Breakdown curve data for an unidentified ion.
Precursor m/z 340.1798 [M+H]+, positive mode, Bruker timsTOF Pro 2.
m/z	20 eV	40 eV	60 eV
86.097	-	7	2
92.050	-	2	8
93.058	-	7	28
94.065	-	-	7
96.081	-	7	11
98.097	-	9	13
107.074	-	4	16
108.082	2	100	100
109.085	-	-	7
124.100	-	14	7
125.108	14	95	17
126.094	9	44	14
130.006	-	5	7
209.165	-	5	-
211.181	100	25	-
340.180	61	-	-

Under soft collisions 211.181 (C12H23N2O+) leads; under hard collisions 108.082 (C7H10N+) leads.
fragments	211.181 C12H23N2O+, 125.108 C7H13N2+, 124.100 C7H12N2+, 108.082 C7H10N+, 107.074 C7H9N+, 98.097 C6H12N+, 96.081 C6H10N+, 93.058 C6H7N+
formula	C17H26ClN3O2
smiles	CCC(C)(COc1ncccc1Cl)NC(=O)C1CCN(C)CC1
